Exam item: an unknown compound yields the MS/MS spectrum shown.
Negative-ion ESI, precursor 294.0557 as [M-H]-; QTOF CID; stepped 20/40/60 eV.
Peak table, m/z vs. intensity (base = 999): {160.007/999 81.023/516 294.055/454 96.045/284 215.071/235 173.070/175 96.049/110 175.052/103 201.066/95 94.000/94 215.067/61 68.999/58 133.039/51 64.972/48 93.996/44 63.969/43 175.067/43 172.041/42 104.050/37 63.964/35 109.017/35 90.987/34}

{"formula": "C12H13N3O4S", "smiles": "CNS(=O)(=O)c1ccc(C(=O)NCc2ccccn2)o1"}
